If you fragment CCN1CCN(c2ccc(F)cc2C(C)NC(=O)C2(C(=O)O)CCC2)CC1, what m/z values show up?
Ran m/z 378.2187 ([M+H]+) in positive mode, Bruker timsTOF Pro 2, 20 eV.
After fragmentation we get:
126.0919   2 "C7H12NO+"; 170.0816   3 "C8H12NO3+"; 178.1031   2 "C11H13FN+"; 209.1456   12 "C12H18FN2+"; 235.1610   46 "C14H20FN2+"; 252.1876   8 "C14H23FN3+"; 334.2297   43 "C19H29FN3O+"; 378.2192   100 "C20H29FN3O3+"
Ion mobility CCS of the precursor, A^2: 185.6
